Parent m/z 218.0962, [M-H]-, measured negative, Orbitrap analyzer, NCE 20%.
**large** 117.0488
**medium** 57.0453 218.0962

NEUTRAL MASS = 219.1041
FORMULA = C8H17N3O2S
PRECURSOR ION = C8H16N3O2S-
GROUPS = carboxylic acid, primary amine, thioether
SMILES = CC(N)=NCCSCCC(N)C(=O)O
